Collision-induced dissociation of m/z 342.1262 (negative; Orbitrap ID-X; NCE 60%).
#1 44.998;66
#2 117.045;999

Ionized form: [M+HCOO]-. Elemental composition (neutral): C17H16FN3O. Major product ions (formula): 117.045 C7H5N2-. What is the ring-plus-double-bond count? 11. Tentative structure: CC(Cn1ncc2ccccc21)C(=O)Nc1ccc(F)cc1.
